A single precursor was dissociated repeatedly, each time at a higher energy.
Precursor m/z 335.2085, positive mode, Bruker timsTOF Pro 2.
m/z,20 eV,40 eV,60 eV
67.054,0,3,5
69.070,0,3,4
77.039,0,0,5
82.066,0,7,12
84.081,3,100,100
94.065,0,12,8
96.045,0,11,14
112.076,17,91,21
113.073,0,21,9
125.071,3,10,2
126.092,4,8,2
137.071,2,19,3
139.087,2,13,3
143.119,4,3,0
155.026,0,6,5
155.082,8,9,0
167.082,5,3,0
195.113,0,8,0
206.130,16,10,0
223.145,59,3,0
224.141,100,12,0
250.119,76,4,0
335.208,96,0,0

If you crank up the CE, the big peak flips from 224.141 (C11H18N3O2+) to 84.081 (C5H10N+).
Adduct	[M+H]+
Fragments	250.119 C12H16N3O3+, 224.141 C11H18N3O2+, 223.145 C12H19N2O2+, 206.130 C11H16N3O+, 139.087 C7H11N2O+, 137.071 C7H9N2O+, 113.073 C5H9N2O+, 112.076 C6H10NO+
Formula	C17H26N4O3
Smiles	Cc1cc(CNC(=O)C2CCCN(C(=O)NC3CCCC3)C2)no1
